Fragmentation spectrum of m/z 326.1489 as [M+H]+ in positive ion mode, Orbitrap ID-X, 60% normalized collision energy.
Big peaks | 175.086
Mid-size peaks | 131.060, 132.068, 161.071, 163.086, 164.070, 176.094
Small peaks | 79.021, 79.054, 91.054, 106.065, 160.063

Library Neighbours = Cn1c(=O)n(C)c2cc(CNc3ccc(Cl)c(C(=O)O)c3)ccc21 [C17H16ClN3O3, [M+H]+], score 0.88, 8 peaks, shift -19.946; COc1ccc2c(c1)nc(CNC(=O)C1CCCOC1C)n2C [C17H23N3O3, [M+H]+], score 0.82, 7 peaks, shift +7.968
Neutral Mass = 325.1426
Formula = C18H19N3O3
Fragments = 175.086 C10H11N2O+; 161.071 C9H9N2O+; 131.060 C8H7N2+
Groups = carboxylic acid; aniline nitrogen; benzene ring; imidazole
Smiles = Cc1ccc(C(=O)O)cc1NCc1ccc2c(c1)n(C)c(=O)n2C
